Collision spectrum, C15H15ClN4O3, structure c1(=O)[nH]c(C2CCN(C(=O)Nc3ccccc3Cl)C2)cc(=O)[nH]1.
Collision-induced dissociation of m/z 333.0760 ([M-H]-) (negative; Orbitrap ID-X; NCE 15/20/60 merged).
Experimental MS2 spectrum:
41.9981=0.24 [CNO-] | 137.0714=0.08 [C7H9N2O-] | 180.0775=1.00 [C8H10N3O2-]
